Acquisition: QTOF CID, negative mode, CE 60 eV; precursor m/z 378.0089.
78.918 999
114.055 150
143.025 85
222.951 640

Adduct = [M-H]-
Formula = C15H14BrN3O4
Smiles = O=C(O)C1CCCN1C(=O)Cn1cnc2ccc(Br)cc2c1=O
Name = 1-[2-(6-bromo-4-oxo-3,4-dihydroquinazolin-3-yl)acetyl]pyrrolidine-2-carboxylic acid
